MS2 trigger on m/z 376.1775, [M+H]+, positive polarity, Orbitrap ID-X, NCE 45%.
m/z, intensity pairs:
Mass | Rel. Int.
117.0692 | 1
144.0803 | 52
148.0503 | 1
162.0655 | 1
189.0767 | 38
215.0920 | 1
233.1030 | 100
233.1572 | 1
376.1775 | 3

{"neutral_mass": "375.1695", "fragments": "233.1030 C11H13N4O2+, 189.0767 C9H9N4O+, 144.0803 C10H10N+", "formula": "C21H21N5O2", "smiles": "O=c1c2cnc(N3CCOCC3)nc2ccn1CCc1c[nH]c2ccccc12"}
